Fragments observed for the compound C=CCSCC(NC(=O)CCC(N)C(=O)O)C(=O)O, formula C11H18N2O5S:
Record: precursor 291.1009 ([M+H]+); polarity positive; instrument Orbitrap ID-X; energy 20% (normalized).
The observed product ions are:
strong (>30%): 145.0316 [C6H9O2S+]
medium (5-30%): 162.0583 [C6H12NO2S+] 73.0103 [C3H5S+] 130.0497 [C5H8NO3+] 84.0440 [C4H6NO+]
weak (<5%): 228.0692 [C10H14NO3S+] 291.1021 [C11H19N2O5S+] 274.0754 [C11H16NO5S+] 74.0055 [C2H4NS+]
